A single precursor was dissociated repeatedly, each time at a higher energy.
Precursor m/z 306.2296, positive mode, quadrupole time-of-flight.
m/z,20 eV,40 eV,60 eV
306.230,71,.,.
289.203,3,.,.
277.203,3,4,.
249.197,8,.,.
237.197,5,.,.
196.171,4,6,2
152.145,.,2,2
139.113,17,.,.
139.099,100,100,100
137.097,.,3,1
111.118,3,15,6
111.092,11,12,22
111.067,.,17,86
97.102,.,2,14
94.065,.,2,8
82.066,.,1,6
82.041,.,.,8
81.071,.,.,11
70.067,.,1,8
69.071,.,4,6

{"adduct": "[M+H]+", "formula": "C16H27N5O", "name": "3-amino-2-cycloheptyl-1-{4H,5H,6H,7H,8H-[1,2,3]triazolo[1,5-a][1,4]diazepin-5-yl}propan-1-one", "smiles": "C(CN)(C(=O)N1CCCn2nncc2C1)C1CCCCCC1"}
